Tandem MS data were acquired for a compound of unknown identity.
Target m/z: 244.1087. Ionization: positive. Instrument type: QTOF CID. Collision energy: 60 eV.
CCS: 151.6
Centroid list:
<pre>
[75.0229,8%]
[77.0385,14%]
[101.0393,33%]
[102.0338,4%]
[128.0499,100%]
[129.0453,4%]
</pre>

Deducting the [M+H]+ adduct from the precursor gives 244.1087 - 1.0073 = 243.1014 Da.
Mass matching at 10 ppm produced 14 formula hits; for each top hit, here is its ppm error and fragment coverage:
C10H14FN3O3 -2.0 ppm, 13%
C13H13N3O2 +2.7 ppm, 100%
C8H14ClN7 +6.2 ppm, 13%
C13H13N3O2 accounts for m/z 128.0499 as C9H6N+, something the runner-up C8H14ClN7 cannot do.
Selected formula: C13H13N3O2 (error +2.7 ppm, RDBE 9).
Given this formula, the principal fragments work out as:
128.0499 C9H6N+, loss of C4H8N2O2
77.0385 C6H5+, loss of C7H9N3O2; phenyl
Bond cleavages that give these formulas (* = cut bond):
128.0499 *c1nccc2ccccc12
Annotation: CC(NC(=O)c1nccc2ccccc12)C(N)=O, C13H13N3O2
